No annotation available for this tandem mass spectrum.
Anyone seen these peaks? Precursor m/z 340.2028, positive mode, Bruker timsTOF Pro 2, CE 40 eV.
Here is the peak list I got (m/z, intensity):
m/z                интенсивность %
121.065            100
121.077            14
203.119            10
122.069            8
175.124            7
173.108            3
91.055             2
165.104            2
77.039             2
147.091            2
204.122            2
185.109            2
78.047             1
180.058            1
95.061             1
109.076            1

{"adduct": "[M+H]+", "formula": "C20H25N3O2", "smiles": "C1CC(C(=O)NCc2ccc(OC)cc2)CCN1c1cccc(C)n1"}
